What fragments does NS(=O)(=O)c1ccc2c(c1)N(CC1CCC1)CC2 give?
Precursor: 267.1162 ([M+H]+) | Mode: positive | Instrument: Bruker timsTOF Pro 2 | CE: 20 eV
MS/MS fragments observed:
s, >30%: 118.066 / 119.073 / 182.028 / 199.054 / 267.117 | w, <5%: 117.058
